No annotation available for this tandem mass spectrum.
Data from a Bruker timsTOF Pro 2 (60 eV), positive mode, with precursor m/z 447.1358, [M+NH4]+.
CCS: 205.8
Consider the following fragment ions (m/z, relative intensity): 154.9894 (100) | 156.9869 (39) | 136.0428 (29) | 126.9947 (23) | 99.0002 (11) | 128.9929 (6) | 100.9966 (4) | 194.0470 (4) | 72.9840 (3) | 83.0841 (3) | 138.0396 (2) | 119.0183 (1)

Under [M+NH4]+, neutral M equals 447.1358 - 18.0338 = 429.1020 Da.
formula_candidates=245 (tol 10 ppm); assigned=C19H24ClNO6S; error=+1.6 ppm; rdbe=8
Reading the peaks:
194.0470 C6H12NO4S+, loss of C13H16ClNO2
154.9894 C7H4ClO2+, loss of C12H24N2O4S
136.0428 C4H10NO2S+, loss of C15H18ClNO4
126.9947 C6H4ClO+, loss of C13H24N2O5S
99.0002 C5H4Cl+, loss of C14H24N2O6S
Confirmed: O=C(OCC(=O)N(C1CCCCC1)C1CCS(=O)(=O)C1)c1cc(Cl)ccc1O (C19H24ClNO6S).
